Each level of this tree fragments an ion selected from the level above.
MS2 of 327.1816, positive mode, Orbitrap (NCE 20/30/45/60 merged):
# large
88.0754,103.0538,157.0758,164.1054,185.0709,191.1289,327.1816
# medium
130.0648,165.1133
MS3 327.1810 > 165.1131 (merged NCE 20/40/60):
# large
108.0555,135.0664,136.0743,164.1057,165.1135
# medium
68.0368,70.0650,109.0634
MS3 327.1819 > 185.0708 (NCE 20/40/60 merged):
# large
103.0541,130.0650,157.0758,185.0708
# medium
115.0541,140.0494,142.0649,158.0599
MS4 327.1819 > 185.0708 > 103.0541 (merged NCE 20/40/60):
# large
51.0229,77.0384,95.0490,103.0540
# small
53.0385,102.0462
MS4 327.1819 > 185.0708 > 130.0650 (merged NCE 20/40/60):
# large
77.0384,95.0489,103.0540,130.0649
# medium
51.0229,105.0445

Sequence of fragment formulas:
C18H23N4O2+ -(C10H10O2)-> C8H13N4+
{"adduct": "[M+H]+", "formula": "C18H22N4O2", "smiles": "c1(NCC(c2ccccc2)N2CCOCC2)oc(CC)nc1C#N"}
